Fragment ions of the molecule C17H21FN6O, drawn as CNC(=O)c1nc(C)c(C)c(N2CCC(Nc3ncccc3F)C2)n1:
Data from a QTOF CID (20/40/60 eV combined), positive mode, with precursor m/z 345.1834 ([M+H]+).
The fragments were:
137.0520,24.3 (C7H6FN2+)
163.0990,3.3
165.0834,19.6 (C9H10FN2+)
174.1036,8.6
176.1175,4.5
215.1297,3.9 (C12H15N4+)
233.1407,12.8 (C12H17N4O+)
345.1851,100.0 (C17H22FN6O+)
